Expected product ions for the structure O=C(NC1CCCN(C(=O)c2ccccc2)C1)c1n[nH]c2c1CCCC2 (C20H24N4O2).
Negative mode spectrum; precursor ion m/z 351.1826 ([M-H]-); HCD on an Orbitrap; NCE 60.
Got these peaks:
41.9981 559 CNO-
119.0609 453 C7H7N2-
121.0765 999 C7H9N2-
